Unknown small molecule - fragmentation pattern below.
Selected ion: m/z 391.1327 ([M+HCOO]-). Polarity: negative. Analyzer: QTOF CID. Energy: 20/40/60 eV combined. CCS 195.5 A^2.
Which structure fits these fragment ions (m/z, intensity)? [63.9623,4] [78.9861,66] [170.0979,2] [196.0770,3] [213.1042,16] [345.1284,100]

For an [M+HCOO]- ion, the uncharged species has mass 391.1327 - 44.9982 = 346.1345 Da.
81 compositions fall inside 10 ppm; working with C18H22N2O3S (-1.8 ppm; RDBE 9).
The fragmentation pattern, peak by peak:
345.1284 C18H21N2O3S-, loss of formic acid from the adduct (CH2O2)
213.1042 C13H13N2O-, loss of C6H10O4S
78.9861 CH3O2S-, loss of C18H20N2O3
63.9623 O2S-, loss of C19H23N2O3
Our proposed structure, CC(NC(=O)N1CCC(S(C)(=O)=O)C1)c1ccc2ccccc2c1, matches the formula C18H22N2O3S.
